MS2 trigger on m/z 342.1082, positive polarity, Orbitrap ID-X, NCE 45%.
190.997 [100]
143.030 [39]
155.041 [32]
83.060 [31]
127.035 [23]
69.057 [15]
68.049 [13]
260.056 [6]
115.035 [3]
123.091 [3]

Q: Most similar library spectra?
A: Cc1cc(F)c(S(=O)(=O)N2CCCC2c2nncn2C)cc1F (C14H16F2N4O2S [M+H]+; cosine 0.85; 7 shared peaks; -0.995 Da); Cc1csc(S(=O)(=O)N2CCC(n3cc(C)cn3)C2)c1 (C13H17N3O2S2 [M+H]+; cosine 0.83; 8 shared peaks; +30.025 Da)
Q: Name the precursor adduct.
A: [M+H]+
Q: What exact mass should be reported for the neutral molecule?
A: 341.1010
Q: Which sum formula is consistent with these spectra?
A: C15H17F2N3O2S
Q: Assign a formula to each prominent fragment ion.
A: 190.997 C7H5F2O2S+, 127.035 C7H5F2+, 83.060 C4H7N2+
Q: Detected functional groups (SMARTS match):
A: sulfonamide, benzene ring, pyrrolidine, pyrazole, aryl fluoride
Q: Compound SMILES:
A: Cc1cnn(C2CCN(S(=O)(=O)c3cc(F)c(C)cc3F)C2)c1
